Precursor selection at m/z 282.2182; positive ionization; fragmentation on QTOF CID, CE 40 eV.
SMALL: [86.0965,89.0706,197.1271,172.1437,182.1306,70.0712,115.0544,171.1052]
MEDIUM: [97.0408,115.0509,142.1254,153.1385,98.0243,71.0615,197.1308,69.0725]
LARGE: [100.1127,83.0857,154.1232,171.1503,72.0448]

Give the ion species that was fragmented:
[M+H]+
Fragment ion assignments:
171.1503 C9H19N2O+; 154.1232 C9H16NO+; 142.1254 C8H16NO+; 115.0509 C4H7N2O2+; 100.1127 C6H14N+; 97.0408 C4H5N2O+; 83.0857 C6H11+; 72.0448 C3H6NO+
Can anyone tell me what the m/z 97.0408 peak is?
C4H5N2O+
Interpret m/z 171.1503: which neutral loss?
C6H9NO
What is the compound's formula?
C15H27N3O2
Unsaturation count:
4
Which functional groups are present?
amide; urea
Write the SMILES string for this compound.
O=C(CCNC(=O)NC1CCCC1)NC1CCCCC1
